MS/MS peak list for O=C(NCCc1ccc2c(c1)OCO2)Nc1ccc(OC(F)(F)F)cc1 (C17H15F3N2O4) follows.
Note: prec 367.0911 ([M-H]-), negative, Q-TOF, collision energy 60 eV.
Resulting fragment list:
[84.9908,100] [CF3O-]
[110.0406,7]
[107.0383,6]
